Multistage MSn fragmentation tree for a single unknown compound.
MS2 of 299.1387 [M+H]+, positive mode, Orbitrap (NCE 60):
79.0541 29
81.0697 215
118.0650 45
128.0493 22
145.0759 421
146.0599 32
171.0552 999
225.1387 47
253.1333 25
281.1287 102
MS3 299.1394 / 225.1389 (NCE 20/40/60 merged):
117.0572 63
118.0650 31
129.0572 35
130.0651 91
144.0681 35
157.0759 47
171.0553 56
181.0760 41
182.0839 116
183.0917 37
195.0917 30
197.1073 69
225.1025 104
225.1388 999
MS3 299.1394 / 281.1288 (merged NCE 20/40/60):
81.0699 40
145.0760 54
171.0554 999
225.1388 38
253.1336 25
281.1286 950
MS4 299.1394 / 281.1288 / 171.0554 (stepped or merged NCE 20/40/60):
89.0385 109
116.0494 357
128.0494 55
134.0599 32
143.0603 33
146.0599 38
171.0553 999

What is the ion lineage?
C17H19N2O3+, minus C2H2O3 gives C15H17N2+
C17H19N2O3+, minus H2O gives C17H17N2O2+, minus C7H10O gives C10H7N2O+
FORMULA: C17H18N2O3
SMILES: c1c(NC(=O)C2CCCCC2C(=O)O)cnc2ccccc12
